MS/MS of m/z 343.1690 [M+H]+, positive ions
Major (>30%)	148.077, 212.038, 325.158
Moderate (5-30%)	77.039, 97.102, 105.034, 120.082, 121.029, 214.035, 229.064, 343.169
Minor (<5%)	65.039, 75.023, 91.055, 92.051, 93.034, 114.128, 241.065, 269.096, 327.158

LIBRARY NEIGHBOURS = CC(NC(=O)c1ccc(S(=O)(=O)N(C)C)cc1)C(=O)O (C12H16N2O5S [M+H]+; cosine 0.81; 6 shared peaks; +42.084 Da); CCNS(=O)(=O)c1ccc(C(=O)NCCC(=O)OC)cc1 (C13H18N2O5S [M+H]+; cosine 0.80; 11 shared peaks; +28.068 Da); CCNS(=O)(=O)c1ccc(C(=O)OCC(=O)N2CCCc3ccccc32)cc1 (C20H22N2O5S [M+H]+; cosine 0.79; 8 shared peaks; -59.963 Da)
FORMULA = C16H26N2O4S
PRECURSOR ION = C16H27N2O4S+
FRAGMENTS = 325.158 C16H25N2O3S+, 212.038 C9H10NO3S+, 148.077 C9H10NO+
NEUTRAL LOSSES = H2O (water) to 325.158
DIAGNOSTIC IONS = 105.034 = benzoyl; 77.039 = phenyl
RDBE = 5
SMILES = CCNS(=O)(=O)c1ccc(C(=O)NCC(O)CC(C)(C)C)cc1
NAME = 4-(ethylsulfamoyl)-N-(2-hydroxy-4,4-dimethylpentyl)benzamide
INSTRUMENT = Bruker timsTOF Pro 2
COLLISION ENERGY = 20/40/60 eV combined
CCS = 192.3
